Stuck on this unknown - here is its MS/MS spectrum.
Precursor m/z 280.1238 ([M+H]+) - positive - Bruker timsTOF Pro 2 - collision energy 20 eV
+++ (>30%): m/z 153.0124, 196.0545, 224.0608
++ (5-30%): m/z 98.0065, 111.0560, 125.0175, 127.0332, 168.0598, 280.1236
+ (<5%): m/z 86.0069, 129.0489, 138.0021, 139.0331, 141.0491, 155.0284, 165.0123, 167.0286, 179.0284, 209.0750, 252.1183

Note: [M+H]+ assumed; M = 280.1238 - 1.0073 = 279.1165 Da.
Accurate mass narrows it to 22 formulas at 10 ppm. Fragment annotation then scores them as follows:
C12H17N5OS +4.1 ppm, 99%
C11H19ClFN3O2 +5.5 ppm, 91%
C10H19FN3O3P +6.2 ppm, 81%
C9H15F2N5O3 +8.0 ppm, 55%
Anyone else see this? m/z 98.0065 fits C4H4NS+ from C12H17N5OS but nothing from C11H19ClFN3O2.
The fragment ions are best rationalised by C12H17N5OS (delta +4.1 ppm, RDBE 7).
Explained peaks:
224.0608 C8H10N5OS+, loss of butene (C4H8)
153.0124 C6H5N2OS+, loss of C6H13N3
127.0332 C5H7N2S+, loss of C7H11N3O
125.0175 C5H5N2S+, loss of C7H13N3O
98.0065 C4H4NS+, loss of C8H14N4O
Give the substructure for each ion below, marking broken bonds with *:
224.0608 *n1cc(C(=O)N(C)Cc2nccs2)nn1
153.0124 *C(=O)N(C)Cc1nccs1
127.0332 *N(C)Cc1nccs1
125.0175 *N(C)Cc1nccs1
Formula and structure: C12H17N5OS; CN(Cc1nccs1)C(=O)c1cn(C(C)(C)C)nn1
